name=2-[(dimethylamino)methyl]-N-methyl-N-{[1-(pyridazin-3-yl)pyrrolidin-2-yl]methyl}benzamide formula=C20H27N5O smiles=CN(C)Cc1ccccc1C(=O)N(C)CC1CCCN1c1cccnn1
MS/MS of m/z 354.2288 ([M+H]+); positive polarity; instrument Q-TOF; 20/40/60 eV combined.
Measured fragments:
# Mass, rel_int, Annotation
91.0547, 0.14, C7H7+
119.0494, 0.24, C8H7O+
162.0916, 1.00, C10H12NO+
354.2298, 0.02, C20H28N5O+
